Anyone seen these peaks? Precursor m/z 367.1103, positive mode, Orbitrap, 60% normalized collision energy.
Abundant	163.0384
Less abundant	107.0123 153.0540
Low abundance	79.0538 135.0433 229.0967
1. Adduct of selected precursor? [M+H]+
2. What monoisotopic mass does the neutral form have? 366.1038
3. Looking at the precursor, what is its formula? C20H19N2O3S+
4. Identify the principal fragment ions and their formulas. 163.0384 C9H7O3+; 107.0123 C6H3O2+
5. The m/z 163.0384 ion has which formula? C9H7O3+
6. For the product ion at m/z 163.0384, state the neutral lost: C11H12N2S
7. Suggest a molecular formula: C20H18N2O3S
8. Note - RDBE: 13
9. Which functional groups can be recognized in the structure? amide; benzene ring; thiazole
10. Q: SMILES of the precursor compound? Cc1ccc(-c2csc(NC(=O)c3ccc4c(c3)OCCO4)n2)c(C)c1
